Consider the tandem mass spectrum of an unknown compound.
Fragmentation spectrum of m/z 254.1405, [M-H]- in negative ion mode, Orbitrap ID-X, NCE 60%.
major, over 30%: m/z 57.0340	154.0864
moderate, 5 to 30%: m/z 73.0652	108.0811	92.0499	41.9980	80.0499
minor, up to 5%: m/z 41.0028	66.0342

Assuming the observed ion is [M-H]-, M is 254.1405 + 1.0073 = 255.1478 Da.
There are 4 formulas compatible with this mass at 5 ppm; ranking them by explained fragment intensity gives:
C13H21NO4 +2.8 ppm, 69%
C11H23F2NOS +3.7 ppm, 61%
C10H22FNO5 -1.7 ppm, 57%
Formula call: C13H21NO4 | +2.8 ppm | RDBE 4
Consistent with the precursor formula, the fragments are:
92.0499 C6H6N-, loss of C7H14O4
80.0499 C5H6N-, loss of C8H14O4
73.0652 C4H9O-, loss of C9H11NO3
57.0340 C3H5O-, loss of C10H15NO3
41.9980 CNO-, loss of C12H20O3; cyanate
Answer: C13H21NO4, CC(C)(C)OC(=O)N1CC2C(C1C(=O)O)C2(C)C
